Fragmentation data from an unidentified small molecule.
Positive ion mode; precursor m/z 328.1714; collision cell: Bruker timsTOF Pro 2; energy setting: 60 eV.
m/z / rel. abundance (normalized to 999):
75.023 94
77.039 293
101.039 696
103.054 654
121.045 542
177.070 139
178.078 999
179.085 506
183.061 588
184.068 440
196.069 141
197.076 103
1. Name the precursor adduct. [M+H]+
2. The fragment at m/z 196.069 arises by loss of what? C6H14NO2
3. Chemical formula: C20H22FNO2
4. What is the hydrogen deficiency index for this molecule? 10
5. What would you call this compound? N-[2-(4-fluorophenyl)-1-phenylethyl]oxane-4-carboxamide
6. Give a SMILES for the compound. O=C(NC(Cc1ccc(F)cc1)c1ccccc1)C1CCOCC1
